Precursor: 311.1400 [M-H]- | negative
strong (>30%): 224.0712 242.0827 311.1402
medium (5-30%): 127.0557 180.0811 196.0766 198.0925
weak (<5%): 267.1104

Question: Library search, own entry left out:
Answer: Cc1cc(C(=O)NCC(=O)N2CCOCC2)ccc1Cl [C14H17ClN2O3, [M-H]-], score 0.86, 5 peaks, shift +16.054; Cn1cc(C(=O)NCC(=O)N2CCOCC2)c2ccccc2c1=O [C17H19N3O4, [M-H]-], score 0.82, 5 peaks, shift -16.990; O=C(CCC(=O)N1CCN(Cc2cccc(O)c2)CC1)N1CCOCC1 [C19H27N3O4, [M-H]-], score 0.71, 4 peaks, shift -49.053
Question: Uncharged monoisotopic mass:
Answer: 312.1474
Question: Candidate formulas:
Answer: C18H20N2O3 (-0.4 ppm), C10H22ClFN6O2 (-1.3 ppm), C10H24N4O5S (+1.7 ppm), C10H25ClN6OS (-8.4 ppm); 38 CHNOPSFCl formulas within 10 ppm
Question: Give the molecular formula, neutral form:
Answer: C18H20N2O3
Question: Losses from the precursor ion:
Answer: C4H9NO (morpholine) to 224.0712
Question: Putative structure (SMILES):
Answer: CC(NC(=O)c1cccc2ccccc12)C(=O)N1CCOCC1
Question: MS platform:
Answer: Bruker timsTOF Pro 2
Question: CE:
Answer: stepped 20/40/60 eV
Question: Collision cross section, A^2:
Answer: 175.8
